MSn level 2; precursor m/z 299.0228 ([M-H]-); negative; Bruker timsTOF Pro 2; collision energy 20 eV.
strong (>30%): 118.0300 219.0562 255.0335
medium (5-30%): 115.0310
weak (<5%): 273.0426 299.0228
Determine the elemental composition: C15H9ClN2O3
Major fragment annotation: 255.0335 C14H8ClN2O-, 219.0562 C14H7N2O-, 115.0310 C7H3N2-
In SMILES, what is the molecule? c1cccc(C(=O)O)c1-c1nc(-c2cccc(Cl)c2)no1
